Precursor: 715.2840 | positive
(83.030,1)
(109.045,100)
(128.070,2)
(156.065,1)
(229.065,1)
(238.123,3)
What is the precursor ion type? [2M+H]+. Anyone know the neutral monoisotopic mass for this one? 357.1376. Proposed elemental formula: C20H20FNO4. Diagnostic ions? 109.045 = fluorobenzyl. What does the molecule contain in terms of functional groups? carboxylic acid, amide, benzene ring, piperidine, aryl fluoride. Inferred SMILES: O=C(O)C1CCN(C(=O)c2ccccc2OCc2ccc(F)cc2)CC1. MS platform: Bruker timsTOF Pro 2. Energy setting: 60 eV. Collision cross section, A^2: 259.1.
